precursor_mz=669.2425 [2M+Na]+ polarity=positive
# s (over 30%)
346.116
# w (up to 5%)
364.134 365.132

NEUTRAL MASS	323.1270
FORMULA	C18H17N3O3
INSTRUMENT	Bruker timsTOF Pro 2
COLLISION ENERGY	stepped 20/40/60 eV
CCS	263.6
